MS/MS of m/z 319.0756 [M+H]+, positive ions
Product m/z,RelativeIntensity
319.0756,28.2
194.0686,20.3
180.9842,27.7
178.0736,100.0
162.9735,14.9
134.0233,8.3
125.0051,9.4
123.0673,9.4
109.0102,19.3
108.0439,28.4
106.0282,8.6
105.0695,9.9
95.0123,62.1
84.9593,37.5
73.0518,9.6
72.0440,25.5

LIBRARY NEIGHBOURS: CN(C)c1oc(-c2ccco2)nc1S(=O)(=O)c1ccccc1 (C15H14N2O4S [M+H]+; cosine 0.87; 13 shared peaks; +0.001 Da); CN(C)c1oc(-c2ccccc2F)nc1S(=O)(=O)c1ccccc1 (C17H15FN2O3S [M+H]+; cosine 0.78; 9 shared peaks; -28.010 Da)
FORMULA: C15H14N2O4S
FRAGMENTS: 134.0233 C7H4NO2+; 108.0439 C6H6NO+; 106.0282 C6H4NO+
SMILES: CN(c1ccccc1)S(=O)(=O)c1ccc2c(c1)oc(=O)n2C
INSTRUMENT: Orbitrap ID-X
COLLISION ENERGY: NCE 20/30/60 merged
